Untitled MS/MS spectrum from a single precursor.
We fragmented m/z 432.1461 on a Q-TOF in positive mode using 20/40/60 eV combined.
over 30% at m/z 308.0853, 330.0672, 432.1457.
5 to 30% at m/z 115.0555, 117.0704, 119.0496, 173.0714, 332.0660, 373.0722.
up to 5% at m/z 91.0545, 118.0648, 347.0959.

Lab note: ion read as [M+Na]+, so M = 432.1461 - 22.9892 = 409.1569 Da.
Got 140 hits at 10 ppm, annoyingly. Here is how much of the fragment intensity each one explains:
C13H27N7O4S2 +0.7 ppm, 89%
C21H23N5O2S -0.9 ppm, 97%
C12H25FN9O2PS -1.2 ppm, 88%
C16H24ClN9S +1.2 ppm, 97%
C18H21F2N5O4 +1.8 ppm, 95%
No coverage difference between C21H23N5O2S and C16H24ClN9S was observed; formula = C21H23N5O2S (-0.9 ppm, RDBE 13).
Main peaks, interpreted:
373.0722 C18H14N4NaO2S+, loss of C3H9N
330.0672 C17H13N3NaOS+, loss of C4H10N2O
308.0853 C17H14N3OS+, loss of C4H9N2NaO
91.0545 C7H7+, loss of C14H16N5NaO2S
Fragment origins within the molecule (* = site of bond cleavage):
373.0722 *C(=O)NC(=O)CSc1nnc(-c2cccc(C)c2)n1-c1ccccc1
330.0672 *C(=O)CSc1nnc(-c2cccc(C)c2)n1-c1ccccc1
308.0853 *C(=O)CSc1nnc(-c2cccc(C)c2)n1-c1ccccc1
91.0545 *c1cccc(C)c1
The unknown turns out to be 1-(2-{[5-(3-methylphenyl)-4-phenyl-4H-1,2,4-triazol-3-yl]sulfanyl}acetyl)-3-(propan-2-yl)urea; its formula is C21H23N5O2S and its SMILES is Cc1cccc(-c2nnc(SCC(=O)NC(=O)NC(C)C)n2-c2ccccc2)c1.
